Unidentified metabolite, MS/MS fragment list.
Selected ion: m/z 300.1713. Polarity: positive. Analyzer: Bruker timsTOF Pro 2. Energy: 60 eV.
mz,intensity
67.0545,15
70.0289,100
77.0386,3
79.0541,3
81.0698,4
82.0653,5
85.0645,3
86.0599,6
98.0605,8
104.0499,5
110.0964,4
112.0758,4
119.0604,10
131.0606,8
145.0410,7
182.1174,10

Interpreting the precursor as [M+H]+ gives M = 300.1713 - 1.0073, i.e. 299.1640 Da.
Filtering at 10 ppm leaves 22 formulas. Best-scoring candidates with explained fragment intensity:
C14H22FN3O3 -1.7 ppm, 96%
C17H21N3O2 +2.2 ppm, 96%
C10H18FN9O +7.3 ppm, 96%
Result: C17H21N3O2 (+2.2 ppm, RDBE 9). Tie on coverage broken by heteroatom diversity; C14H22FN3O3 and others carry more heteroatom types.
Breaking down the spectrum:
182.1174 C10H16NO2+, loss of C7H6N2
131.0606 C8H7N2+, loss of C9H15NO2
119.0604 C7H7N2+, loss of C10H15NO2
70.0289 C3H4NO+, loss of C14H18N2O
67.0545 C5H7+, loss of C12H15N3O2
Annotated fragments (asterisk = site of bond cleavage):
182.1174 *CCC(=O)N1CCOC(C2CC2)C1
131.0606 *Cn1cnc2ccccc21
119.0604 *n1cnc2ccccc21
67.0545 *CC(*)C1CC1
All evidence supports C17H21N3O2 with the connectivity O=C(CCn1cnc2ccccc21)N1CCOC(C2CC2)C1.
